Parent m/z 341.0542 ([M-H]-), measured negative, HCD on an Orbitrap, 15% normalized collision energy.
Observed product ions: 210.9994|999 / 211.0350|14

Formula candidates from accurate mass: C16H14N4OS2 (+1.7 ppm), C13H21ClFO3PS (-2.0 ppm), C7H18Cl2F2N6OS (+2.0 ppm); 60 CHNOPSFCl formulas within 5 ppm. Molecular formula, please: C16H14N4OS2. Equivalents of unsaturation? 12. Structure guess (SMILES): O=c1c2cc(C)sc2nc(SCc2nc3ccccc3[nH]2)n1C.
